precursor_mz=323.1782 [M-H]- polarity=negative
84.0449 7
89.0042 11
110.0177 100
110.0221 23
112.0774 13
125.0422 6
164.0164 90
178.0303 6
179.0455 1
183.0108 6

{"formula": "C17H25FN2O3", "fragments": "125.0422 C7H6FO-, 112.0774 C6H10NO-, 110.0177 C6H3FO-, 84.0449 C4H6NO-", "rdbe": "6", "name": "N-[1-(4-fluoro-3-methoxyphenyl)ethyl]-2-(2-hydroxypropan-2-yl)pyrrolidine-1-carboxamide", "smiles": "COc1cc(C(C)NC(=O)N2CCCC2C(C)(C)O)ccc1F", "instrument": "Bruker timsTOF Pro 2", "collision_energy": "60 eV", "ccs": "177.6"}
